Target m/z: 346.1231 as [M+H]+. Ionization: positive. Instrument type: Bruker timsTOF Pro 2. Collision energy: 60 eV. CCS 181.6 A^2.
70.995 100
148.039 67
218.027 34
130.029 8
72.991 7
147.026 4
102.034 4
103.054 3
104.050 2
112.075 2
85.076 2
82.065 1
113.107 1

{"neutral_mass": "345.1147", "candidate_formulas": "C17H19N3O3S (+3.2 ppm), C13H25ClFNO4S (-5.4 ppm), C13H23Cl2F2N3O (-8.1 ppm), C12H24ClNO8 (-9.3 ppm), C17H16FN3O4 (+9.7 ppm); 70 CHNOPSFCl formulas within 10 ppm", "formula": "C17H19N3O3S", "precursor_ion": "C17H20N3O3S+", "fragments": "218.027 C11H8NO2S+", "groups": "carboxylic acid, lactam, tertiary amine, benzene ring, piperazine, thiazole", "name": "3-{4-[(2,2-dimethyl-3-oxopiperazin-1-yl)methyl]-1,3-thiazol-2-yl}benzoic acid", "smiles": "CC1(C)C(=O)NCCN1Cc1csc(-c2cccc(C(=O)O)c2)n1"}
